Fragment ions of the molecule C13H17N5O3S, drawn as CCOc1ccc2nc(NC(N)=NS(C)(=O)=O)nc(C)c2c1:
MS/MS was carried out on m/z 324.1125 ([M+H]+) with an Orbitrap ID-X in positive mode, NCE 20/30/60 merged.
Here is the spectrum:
```text
• 159.055 → 5 [C9H7N2O+]
• 176.082 → 2 [C9H10N3O+]
• 177.066 → 12
• 187.086 → 2 [C11H11N2O+]
• 200.069 → 11 [C10H8N4O+]
• 201.077 → 43 [C10H9N4O+]
• 205.097 → 9
• 228.101 → 3 [C12H12N4O+]
• 229.108 → 73 [C12H13N4O+]
• 307.086 → 100 [C13H15N4O3S+]
• 324.113 → 22 [C13H18N5O3S+]
```
